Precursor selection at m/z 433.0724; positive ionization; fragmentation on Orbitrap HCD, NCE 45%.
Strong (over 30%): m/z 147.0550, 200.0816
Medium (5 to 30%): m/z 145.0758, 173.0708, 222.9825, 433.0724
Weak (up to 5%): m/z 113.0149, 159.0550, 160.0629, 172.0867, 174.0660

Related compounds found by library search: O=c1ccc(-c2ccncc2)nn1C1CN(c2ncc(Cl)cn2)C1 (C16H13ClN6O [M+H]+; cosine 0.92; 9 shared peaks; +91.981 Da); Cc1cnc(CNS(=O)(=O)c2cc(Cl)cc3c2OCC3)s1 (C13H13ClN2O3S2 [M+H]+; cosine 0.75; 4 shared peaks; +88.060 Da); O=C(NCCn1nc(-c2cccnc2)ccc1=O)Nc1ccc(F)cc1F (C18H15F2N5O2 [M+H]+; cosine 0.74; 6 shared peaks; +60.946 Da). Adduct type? [M+H]+. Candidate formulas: C13H18F2N2O10S (+0.2 ppm), C16H19F2N4O2PS2 (-0.9 ppm), C17H10F6N4O3 (-1.4 ppm), C19H17ClN4O4S (-1.8 ppm), C16H18Cl2F4N2O3 (+4.8 ppm); 173 CHNOPSFCl formulas within 5 ppm. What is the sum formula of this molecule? C19H17ClN4O4S. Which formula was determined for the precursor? C19H18ClN4O4S+. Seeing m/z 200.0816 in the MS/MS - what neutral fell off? C8H8ClNO3S. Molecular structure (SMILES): n1(C2CN(S(=O)(=O)c3cc(Cl)ccc3OC)C2)nc(-c2ccncc2)ccc1=O.
